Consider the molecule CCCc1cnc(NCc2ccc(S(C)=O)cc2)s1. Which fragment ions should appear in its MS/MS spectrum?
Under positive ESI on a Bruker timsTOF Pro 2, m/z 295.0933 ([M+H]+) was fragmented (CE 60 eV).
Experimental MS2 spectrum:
138.014;7.2 (C7H6OS+)
113.018;100.0 (C4H5N2S+)
107.050;18.0
90.047;16.2 (C7H6+)
89.039;10.6 (C7H5+)
86.006;34.2 (C3H4NS+)
77.039;6.2 (C6H5+)
CCS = 174.8
